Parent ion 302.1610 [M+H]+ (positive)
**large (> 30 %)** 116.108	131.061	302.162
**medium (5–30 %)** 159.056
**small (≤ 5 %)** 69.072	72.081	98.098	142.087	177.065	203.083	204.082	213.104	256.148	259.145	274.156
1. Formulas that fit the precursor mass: C15H19N5O2 (-0.5 ppm), C15H27NOS2 (+1.1 ppm), C12H25F2NO3S (+4.7 ppm), C9H21F2N5O4 (-8.1 ppm); 22 CHNOPSFCl formulas within 10 ppm
2. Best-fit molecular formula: C15H19N5O2
3. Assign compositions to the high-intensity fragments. 116.108 C6H14NO+; 98.098 C6H12N+
4. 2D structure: CC1(C)CN(C(=O)Cc2ccc(-n3cnnn3)cc2)CCO1
5. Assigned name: 1-(2,2-dimethylmorpholin-4-yl)-2-[4-(1H-1,2,3,4-tetrazol-1-yl)phenyl]ethan-1-one
6. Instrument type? Bruker timsTOF Pro 2
7. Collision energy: 20 eV
8. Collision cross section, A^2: 257.3
